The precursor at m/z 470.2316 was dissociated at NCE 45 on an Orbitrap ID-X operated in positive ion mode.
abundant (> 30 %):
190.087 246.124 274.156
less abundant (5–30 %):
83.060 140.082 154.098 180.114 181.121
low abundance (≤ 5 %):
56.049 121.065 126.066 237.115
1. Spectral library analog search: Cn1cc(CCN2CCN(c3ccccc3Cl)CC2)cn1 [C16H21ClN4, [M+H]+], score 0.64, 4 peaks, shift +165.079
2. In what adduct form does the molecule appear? [M+H]+
3. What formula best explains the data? C25H32ClN5O2
4. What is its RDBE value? 12
5. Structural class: Piperazines
6. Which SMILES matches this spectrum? CCc1nn(CCCN2CCN(c3cccc(Cl)c3)CC2)c(=O)n1CCOc1ccccc1
7. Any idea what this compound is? nefazodone
